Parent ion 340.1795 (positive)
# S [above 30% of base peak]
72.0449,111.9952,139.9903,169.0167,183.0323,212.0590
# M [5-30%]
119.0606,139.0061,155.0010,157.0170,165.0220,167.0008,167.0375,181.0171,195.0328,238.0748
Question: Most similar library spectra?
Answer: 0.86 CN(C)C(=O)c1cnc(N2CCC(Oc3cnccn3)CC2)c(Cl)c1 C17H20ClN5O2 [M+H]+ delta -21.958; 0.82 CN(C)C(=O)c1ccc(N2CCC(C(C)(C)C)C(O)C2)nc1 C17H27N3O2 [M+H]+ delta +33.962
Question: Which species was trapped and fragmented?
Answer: [M+H]+
Question: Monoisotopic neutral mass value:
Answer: 339.1714
Question: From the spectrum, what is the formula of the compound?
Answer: C17H26ClN3O2
Question: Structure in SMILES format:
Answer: CN(C)C(=O)c1cnc(N2CCC(C(C)(C)C)C(O)C2)c(Cl)c1
Question: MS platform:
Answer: Bruker timsTOF Pro 2
Question: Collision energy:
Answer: 60 eV
Question: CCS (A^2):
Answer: 184.9
